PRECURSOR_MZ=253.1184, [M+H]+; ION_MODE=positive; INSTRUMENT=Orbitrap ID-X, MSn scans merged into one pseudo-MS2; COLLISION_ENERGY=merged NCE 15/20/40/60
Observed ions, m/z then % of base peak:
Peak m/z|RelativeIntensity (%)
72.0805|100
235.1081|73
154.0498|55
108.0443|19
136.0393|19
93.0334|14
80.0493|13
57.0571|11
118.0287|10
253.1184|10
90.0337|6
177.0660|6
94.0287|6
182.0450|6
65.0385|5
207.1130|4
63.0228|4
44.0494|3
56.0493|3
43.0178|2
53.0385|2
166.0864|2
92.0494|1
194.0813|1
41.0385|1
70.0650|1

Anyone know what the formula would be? C12H16N2O4. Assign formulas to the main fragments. 235.1081 C12H15N2O3+; 136.0393 C7H6NO2+; 108.0443 C6H6NO+; 80.0493 C5H6N+; 72.0805 C4H10N+. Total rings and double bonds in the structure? 6. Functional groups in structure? carboxylic acid, amide, alcohol, pyridine. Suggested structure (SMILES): Cc1nc(C(=O)N(C)CC(C)O)ccc1C(=O)O.
